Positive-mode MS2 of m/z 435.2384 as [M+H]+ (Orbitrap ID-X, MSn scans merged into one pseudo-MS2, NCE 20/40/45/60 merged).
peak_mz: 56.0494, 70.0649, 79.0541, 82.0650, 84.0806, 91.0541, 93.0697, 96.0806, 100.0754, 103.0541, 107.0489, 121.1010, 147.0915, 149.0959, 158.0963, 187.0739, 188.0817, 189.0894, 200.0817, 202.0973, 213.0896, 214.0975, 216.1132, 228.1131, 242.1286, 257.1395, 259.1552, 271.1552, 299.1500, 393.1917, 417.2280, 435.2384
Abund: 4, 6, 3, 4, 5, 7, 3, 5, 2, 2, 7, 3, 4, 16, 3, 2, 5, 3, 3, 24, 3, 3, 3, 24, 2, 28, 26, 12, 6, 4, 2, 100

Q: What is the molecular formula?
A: C25H30N4O3
Q: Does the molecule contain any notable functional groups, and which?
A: amide, benzene ring, piperidine
Q: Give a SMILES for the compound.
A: CC(C)c1ccc(OCC(=O)N2CCC(c3nn(C)c(=O)n3-c3ccccc3)CC2)cc1
